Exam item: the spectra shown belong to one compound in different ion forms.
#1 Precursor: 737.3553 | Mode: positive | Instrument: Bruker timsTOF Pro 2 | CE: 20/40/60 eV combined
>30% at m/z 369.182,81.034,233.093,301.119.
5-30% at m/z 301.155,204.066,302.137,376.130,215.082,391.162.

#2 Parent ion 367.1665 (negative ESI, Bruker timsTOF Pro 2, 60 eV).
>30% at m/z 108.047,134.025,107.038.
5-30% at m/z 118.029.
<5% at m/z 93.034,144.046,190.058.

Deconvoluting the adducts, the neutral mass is 368.1740 from 737.3553 as [2M+H]+, 368.1738 from 367.1665 as [M-H]-.
1. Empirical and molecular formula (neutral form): C21H24N2O4
2. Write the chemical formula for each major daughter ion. from the [2M+H]+ precursor, 369.182 C21H25N2O4+; 301.155 C17H21N2O3+; 301.119 C16H17N2O4+; 233.093 C12H13N2O3+; 81.034 C5H5O+
3. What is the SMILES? C(=O)(Nc1ccccc1OC1CCCC1)C1CC(=O)N(Cc2ccco2)C1
4. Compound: N-[2-(cyclopentyloxy)phenyl]-1-[(furan-2-yl)methyl]-5-oxopyrrolidine-3-carboxamide
